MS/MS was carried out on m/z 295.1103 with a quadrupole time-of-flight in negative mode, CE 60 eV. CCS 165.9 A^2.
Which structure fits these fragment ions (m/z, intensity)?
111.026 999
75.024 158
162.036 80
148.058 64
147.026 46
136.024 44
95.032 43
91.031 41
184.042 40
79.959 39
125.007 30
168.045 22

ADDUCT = [M-H]-
FORMULA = C14H17FN2O4
SMILES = C(C)Oc1c(F)cccc1C(=O)N1CCC(O)(C(N)=O)C1
